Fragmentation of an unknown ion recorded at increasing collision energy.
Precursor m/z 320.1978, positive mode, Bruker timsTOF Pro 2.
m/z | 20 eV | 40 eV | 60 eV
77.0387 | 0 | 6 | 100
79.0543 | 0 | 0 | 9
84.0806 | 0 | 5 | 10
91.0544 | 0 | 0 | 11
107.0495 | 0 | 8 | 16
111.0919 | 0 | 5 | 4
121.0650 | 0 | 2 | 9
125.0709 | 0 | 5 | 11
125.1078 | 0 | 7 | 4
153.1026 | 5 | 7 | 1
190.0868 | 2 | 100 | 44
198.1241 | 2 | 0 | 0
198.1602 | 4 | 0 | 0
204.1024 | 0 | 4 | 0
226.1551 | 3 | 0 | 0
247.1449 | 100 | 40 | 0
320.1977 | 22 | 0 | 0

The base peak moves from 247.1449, C14H19N2O2+, at the lowest energy to 77.0387, C6H5+, at the highest.
Adduct	[M+H]+
Formula	C17H25N3O3
Smiles	CC(C(=O)N(C)C)N1CCCN(C(=O)Oc2ccccc2)CC1
